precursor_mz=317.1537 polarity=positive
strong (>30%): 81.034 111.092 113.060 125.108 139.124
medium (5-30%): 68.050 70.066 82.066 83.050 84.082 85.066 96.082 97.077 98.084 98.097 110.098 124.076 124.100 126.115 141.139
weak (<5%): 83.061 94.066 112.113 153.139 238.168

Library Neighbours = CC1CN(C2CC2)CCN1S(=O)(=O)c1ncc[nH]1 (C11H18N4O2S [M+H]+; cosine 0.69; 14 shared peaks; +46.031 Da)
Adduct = [M+H]+
Neutral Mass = 316.1457
Candidate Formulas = C14H24N2O4S (+2.4 ppm), C16H25ClO4 (+7.2 ppm), C9H22F2N6O2S (-9.1 ppm); 44 CHNOPSFCl formulas within 10 ppm
Formula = C14H24N2O4S
Fragments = 113.060 C6H9O2+; 111.092 C6H11N2+; 81.034 C5H5O+
Smiles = COC(=O)C1(CS(=O)(=O)N2CCN(C3CC3)CC2C)CC1
Instrument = Bruker timsTOF Pro 2
Collision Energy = 40 eV
Ccs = 170.4
